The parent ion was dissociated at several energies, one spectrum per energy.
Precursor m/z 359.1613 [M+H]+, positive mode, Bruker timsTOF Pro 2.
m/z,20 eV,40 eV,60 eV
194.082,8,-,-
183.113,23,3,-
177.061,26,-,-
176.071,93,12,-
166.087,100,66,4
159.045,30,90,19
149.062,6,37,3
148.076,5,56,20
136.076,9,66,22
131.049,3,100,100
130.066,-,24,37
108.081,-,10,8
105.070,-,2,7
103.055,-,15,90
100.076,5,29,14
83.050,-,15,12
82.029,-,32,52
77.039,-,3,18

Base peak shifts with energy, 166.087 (C9H12NO2+) first, then 131.049 (C9H7O+) at the top of the ramp.
{"fragments": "183.113 C9H15N2O2+, 176.071 C10H10NO2+, 166.087 C9H12NO2+, 159.045 C10H7O2+, 149.062 C9H9O2+, 148.076 C9H10NO+, 136.076 C8H10NO+, 131.049 C9H7O+", "formula": "C19H22N2O5", "smiles": "Cc1cc(C2(NC(=O)CCc3ccccc3C(=O)O)CCOCC2)on1", "name": "2-(2-{[4-(3-methyl-1,2-oxazol-5-yl)oxan-4-yl]carbamoyl}ethyl)benzoic acid"}
